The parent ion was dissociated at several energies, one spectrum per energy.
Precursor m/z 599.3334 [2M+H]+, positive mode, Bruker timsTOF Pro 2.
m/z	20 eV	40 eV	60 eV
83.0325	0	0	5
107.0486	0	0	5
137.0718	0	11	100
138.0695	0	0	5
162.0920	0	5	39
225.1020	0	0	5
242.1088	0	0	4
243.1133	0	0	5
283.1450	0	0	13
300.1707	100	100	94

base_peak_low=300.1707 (C17H22N3O2+); base_peak_high=137.0718 (C7H9N2O+)
Composition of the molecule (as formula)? C17H21N3O2
Can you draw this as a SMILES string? CCc1nn(C)cc1C(=O)N1CC(C)Oc2cc(C)ccc21
Proper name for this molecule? 4-(3-ethyl-1-methyl-1H-pyrazole-4-carbonyl)-2,7-dimethyl-3,4-dihydro-2H-1,4-benzoxazine
